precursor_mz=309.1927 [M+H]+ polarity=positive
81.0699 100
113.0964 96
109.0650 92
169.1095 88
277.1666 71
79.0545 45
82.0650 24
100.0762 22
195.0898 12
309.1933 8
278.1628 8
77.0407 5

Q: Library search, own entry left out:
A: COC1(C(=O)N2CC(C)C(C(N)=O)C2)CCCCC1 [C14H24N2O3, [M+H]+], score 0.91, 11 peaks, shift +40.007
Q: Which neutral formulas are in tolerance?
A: C12H25FN4O4 (-1.8 ppm), C15H24N4O3 (+1.9 ppm), C15H32O2S2 (+3.4 ppm), C14H29ClN2O3 (-4.0 ppm), C9H25N8O2P (+5.2 ppm); 15 CHNOPSFCl formulas within 10 ppm
Q: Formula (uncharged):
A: C15H24N4O3
Q: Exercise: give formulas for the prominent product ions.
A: 277.1666 C14H21N4O2+, 169.1095 C7H13N4O+, 113.0964 C7H13O+, 109.0650 C7H9O+, 100.0762 C5H10NO+, 82.0650 C5H8N+, 81.0699 C6H9+, 79.0545 C6H7+
Q: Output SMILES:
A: c1cn(CC2(O)CCN(C(=O)C3(OC)CCCCC3)C2)nn1
Q: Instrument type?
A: Bruker timsTOF Pro 2
Q: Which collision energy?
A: 20/40/60 eV combined
Q: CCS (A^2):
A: 170.3
